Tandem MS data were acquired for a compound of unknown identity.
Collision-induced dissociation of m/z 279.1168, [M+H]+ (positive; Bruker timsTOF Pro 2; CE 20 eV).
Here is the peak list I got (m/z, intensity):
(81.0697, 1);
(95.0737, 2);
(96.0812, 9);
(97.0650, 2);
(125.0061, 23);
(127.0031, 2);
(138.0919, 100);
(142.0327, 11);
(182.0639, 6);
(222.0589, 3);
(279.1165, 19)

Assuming [M+H]+, subtracting the adduct gives 279.1168 - 1.0073 = 278.1095 Da for the neutral.
Of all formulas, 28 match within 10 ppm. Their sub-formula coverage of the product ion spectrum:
C11H19FN2O3S -1.9 ppm, 97%
C14H18N2O2S +2.2 ppm, 99%
C11H16F2N2O4 +6.1 ppm, 85%
C7H15FN8OS +7.8 ppm, 99%
Parsimony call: C14H18N2O2S (+2.2 ppm, RDBE 7) beats C7H15FN8OS, which covers the fragments equally but needs more heteroatom kinds.
With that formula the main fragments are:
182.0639 C9H12NOS+, loss of C5H7NO
142.0327 C6H8NOS+, loss of C8H11NO
138.0919 C8H12NO+, loss of C6H7NOS
125.0061 C6H5OS+, loss of C8H14N2O
96.0812 C6H10N+, loss of C8H9NO2S
Verdict: N-[1-(3,5-dimethyl-1,2-oxazol-4-yl)propyl]-5-methylthiophene-2-carboxamide, formula C14H18N2O2S, SMILES C(=O)(NC(CC)c1c(C)noc1C)c1ccc(C)s1.
